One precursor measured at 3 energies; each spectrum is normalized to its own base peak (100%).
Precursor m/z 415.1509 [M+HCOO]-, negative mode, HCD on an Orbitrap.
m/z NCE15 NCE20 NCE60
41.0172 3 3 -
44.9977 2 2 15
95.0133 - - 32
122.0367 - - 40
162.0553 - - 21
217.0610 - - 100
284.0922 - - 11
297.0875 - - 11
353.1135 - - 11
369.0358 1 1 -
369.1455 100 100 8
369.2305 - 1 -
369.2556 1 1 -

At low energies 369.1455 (C20H21N2O5-) dominates the spectrum; 217.0610 (C11H9N2O3-) does so at high energies.
Peak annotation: 369.1455 C20H21N2O5-, 353.1135 C19H17N2O5-, 297.0875 C16H13N2O4-, 284.0922 C16H14NO4-, 217.0610 C11H9N2O3-, 162.0553 C9H8NO2-, 122.0367 C7H6O2-
Formula: C20H22N2O5
Top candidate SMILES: COc1cc(OC)cc(C(=O)Nc2ccc(N3CCCC3=O)c(OC)c2)c1
